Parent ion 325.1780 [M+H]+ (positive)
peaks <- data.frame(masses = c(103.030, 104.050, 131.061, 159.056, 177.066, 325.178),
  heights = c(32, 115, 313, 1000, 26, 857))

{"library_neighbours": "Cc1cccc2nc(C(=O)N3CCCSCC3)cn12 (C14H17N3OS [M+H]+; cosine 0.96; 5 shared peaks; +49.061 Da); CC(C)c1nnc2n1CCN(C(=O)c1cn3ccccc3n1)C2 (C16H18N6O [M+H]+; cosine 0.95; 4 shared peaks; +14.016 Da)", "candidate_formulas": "C15H25N4O2P (-2.4 ppm), C17H20N6O (+2.7 ppm), C12H26FN4O3P (-6.0 ppm), C11H25ClN6O3 (+9.4 ppm); 35 CHNOPSFCl formulas within 10 ppm", "formula": "C17H20N6O", "smiles": "Cc1cccc2nc(C(=O)N3CCn4c(nnc4C(C)C)C3)cn12", "name": "7-{5-methylimidazo[1,2-a]pyridine-2-carbonyl}-3-(propan-2-yl)-5H,6H,7H,8H-[1,2,4]triazolo[4,3-a]pyrazine", "instrument": "Bruker timsTOF Pro 2", "collision_energy": "stepped 20/40/60 eV", "ccs": "182.0"}
